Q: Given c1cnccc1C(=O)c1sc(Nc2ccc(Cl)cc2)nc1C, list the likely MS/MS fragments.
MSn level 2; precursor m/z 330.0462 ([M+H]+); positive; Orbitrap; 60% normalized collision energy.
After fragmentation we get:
    [78.034 80]
    [80.049 59]
    [106.029 90]
    [124.021 51]
    [132.068 66]
    [153.021 32]
    [165.048 100]
    [176.016 29]
    [217.043 31]
    [265.043 30]
    [294.070 87]
    [330.046 26]
